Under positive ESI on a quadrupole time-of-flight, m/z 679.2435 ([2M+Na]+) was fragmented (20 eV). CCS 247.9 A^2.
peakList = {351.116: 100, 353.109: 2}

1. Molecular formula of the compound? C15H21FN2O3S
